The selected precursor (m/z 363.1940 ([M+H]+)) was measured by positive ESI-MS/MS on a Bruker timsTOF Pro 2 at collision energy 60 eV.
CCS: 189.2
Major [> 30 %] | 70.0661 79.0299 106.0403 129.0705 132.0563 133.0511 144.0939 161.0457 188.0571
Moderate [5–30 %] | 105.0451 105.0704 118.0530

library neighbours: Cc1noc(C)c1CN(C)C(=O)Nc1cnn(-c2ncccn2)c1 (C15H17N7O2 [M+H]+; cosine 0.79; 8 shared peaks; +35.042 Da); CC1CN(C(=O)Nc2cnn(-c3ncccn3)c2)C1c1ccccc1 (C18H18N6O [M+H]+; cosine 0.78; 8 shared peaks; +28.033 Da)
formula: C20H22N6O
precursor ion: C20H23N6O+
smiles: Cc1cccc(C)c1C1CCCN1C(=O)Nc1cnn(-c2ncccn2)c1
